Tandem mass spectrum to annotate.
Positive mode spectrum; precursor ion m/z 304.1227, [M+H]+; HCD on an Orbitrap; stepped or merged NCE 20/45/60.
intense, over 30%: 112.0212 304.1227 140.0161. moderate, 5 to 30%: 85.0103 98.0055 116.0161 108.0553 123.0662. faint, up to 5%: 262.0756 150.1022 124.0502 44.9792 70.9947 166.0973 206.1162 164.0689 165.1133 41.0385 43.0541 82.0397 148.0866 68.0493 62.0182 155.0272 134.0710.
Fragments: 262.0756 C11H12N5OS+, 123.0662 C5H7N4+, 112.0212 C5H6NS+, 98.0055 C4H4NS+
Neutral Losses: C3H6 (propene) to 262.0756
Formula: C14H17N5OS
Rdbe: 9
Smiles: CC(C)c1nn(C)cc1-c1noc(CCc2cscn2)n1
